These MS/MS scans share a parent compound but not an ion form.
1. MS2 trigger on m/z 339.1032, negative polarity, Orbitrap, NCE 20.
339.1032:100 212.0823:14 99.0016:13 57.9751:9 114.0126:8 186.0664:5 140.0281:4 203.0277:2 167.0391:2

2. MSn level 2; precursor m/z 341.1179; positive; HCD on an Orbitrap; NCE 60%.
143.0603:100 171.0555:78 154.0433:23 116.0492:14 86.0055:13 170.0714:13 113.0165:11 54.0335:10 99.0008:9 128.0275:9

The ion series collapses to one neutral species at 340.1105 from 339.1032 as [M-H]-, 340.1106 from 341.1179 as [M+H]+.
Deduce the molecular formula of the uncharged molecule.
C16H16N6OS
Give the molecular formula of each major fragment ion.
from the [M-H]- precursor, 212.0823 C12H10N3O-, 186.0664 C10H8N3O-, 114.0126 C3H4N3S-, 99.0016 C3H3N2S-
Identify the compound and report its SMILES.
Cc1nnc(N2CC(NC(=O)c3cccc(-n4cccn4)c3)C2)s1
